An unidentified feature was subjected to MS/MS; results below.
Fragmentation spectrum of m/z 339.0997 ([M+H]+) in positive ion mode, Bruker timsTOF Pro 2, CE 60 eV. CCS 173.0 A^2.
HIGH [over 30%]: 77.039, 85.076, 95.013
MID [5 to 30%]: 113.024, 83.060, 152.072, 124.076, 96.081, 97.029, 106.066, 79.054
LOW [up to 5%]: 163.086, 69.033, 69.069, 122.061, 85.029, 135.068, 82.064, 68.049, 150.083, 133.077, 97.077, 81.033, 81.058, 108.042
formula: C15H18N2O5S
name: 1-[4-(benzenesulfonyl)piperazine-1-carbonyl]cyclopropane-1-carboxylic acid
smiles: O=C(O)C1(C(=O)N2CCN(S(=O)(=O)c3ccccc3)CC2)CC1
